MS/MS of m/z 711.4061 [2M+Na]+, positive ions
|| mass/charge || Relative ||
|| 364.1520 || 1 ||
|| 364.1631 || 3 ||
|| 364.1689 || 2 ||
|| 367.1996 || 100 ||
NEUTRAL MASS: 344.2100
FORMULA: C20H28N2O3
FRAGMENTS: 367.1996 C20H28N2NaO3+
INSTRUMENT: Bruker timsTOF Pro 2
COLLISION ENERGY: 40 eV
CCS: 259.0
